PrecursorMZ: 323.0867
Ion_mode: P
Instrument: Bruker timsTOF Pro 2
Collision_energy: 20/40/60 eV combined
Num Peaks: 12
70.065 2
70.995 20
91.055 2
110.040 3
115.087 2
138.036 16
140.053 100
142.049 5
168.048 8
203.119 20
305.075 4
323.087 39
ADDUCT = [M+H]+
NEUTRAL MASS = 322.0787
PRECURSOR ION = C15H16FN2O3S+
FRAGMENTS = 305.075 C15H14FN2O2S+; 138.036 C7H5FNO+
NEUTRAL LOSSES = H2O (water) to 305.075
FORMULA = C15H15FN2O3S
RDBE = 9
GROUPS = carboxylic acid; amide; benzene ring; thiazole; aryl fluoride
SMILES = CC(C)c1nc(CC(=O)Nc2ccc(F)c(C(=O)O)c2)cs1
